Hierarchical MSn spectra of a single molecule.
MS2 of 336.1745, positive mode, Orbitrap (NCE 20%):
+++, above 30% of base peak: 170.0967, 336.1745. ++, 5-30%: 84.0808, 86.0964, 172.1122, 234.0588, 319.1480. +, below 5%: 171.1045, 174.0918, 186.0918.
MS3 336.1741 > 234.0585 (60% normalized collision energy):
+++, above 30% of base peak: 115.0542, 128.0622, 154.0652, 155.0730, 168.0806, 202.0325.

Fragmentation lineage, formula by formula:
C17H26N3O2S+ -(C5H14N2)-> C12H12NO2S+
{"adduct": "[M+H]+", "formula": "C17H25N3O2S", "class": "Naphthalene sulfonic acids and derivatives", "smiles": "CN(C)c1cccc2c(S(=O)(=O)NCCCCCN)cccc12", "name": "Dansylcadaverine"}
